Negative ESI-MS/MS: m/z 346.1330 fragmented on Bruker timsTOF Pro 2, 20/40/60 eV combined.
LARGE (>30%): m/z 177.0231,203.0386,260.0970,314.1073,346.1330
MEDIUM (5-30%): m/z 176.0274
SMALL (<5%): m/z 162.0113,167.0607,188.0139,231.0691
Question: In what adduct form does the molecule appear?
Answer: [M-H]-
Question: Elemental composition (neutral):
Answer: C18H22ClN3O2
Question: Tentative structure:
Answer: COCCC(=O)N1CCC(Nc2ccnc3cc(Cl)ccc23)CC1
